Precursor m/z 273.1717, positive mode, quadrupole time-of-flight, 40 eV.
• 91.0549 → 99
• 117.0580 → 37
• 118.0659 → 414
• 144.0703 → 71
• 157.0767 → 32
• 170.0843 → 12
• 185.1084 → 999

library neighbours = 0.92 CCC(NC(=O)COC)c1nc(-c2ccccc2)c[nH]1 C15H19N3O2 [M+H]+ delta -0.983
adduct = [M+H]+
neutral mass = 272.1637
candidate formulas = C7H22ClFN8 (+1.6 ppm), C15H20N4O (+2.6 ppm), C15H28S2 (+4.3 ppm), C8H17FN10 (+8.3 ppm); 11 CHNOPSFCl formulas within 10 ppm
formula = C15H20N4O
smiles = CCNC(=O)NC(CC)c1nc(-c2ccccc2)c[nH]1
name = 3-ethyl-1-[1-(4-phenyl-1H-imidazol-2-yl)propyl]urea
